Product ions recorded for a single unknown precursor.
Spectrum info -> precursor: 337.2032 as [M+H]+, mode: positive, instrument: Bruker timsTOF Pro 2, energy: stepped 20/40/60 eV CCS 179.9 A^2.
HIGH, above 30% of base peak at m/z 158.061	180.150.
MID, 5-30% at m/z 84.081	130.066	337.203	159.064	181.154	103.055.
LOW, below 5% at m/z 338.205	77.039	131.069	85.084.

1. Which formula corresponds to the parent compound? C20H24N4O
2. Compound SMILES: Cc1cc(C)n(C2CCCN(C(=O)c3c(C)[nH]c4ccccc34)C2)n1
